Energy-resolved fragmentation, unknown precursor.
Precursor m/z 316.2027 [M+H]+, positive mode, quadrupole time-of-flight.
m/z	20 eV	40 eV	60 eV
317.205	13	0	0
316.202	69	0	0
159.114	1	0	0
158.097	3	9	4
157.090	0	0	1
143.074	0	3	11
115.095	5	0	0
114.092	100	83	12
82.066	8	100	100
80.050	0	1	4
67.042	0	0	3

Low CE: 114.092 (C6H12NO+) most intense. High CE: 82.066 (C5H8N+) most intense.
FRAGMENTS	143.074 C10H9N+, 114.092 C6H12NO+, 82.066 C5H8N+
FORMULA	C18H25N3O2
SMILES	COC1CC(C(=O)NCCc2c[nH]c3cc(C)ccc23)N(C)C1
